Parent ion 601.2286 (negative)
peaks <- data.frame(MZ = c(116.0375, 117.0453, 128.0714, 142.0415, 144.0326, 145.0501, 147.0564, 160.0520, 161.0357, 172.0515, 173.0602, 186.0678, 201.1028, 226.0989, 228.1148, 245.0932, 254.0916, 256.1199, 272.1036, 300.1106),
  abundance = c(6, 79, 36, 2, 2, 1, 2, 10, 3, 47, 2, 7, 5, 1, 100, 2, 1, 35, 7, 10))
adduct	[2M-H]-
neutral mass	301.1175
formula	C14H15N5O3
fragments	300.1106 C14H14N5O3-; 256.1199 C13H14N5O-; 128.0714 C6H10NO2-
groups	carboxylic acid; amide; benzene ring; piperidine
smiles	O=C(O)C1CCCN(C(=O)c2ccc(-n3cnnn3)cc2)C1
instrument	Bruker timsTOF Pro 2
collision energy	60 eV
ccs	230.0
